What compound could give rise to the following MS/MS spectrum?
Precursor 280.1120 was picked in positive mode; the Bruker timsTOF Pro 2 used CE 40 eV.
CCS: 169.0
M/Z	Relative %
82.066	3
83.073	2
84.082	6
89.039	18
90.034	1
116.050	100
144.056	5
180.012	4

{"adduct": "[M+H]+", "neutral_mass": "279.1041", "precursor_ion": "C13H18N3O2S+", "fragments": "180.012 C8H6NO2S+; 116.050 C8H6N+; 89.039 C7H5+; 84.082 C5H10N+", "formula": "C13H17N3O2S", "rdbe": "7", "groups": "primary amine; nitrile; sulfonamide; benzene ring; pyrrolidine", "smiles": "Cc1cc(C#N)ccc1S(=O)(=O)N1CCCC1CN"}
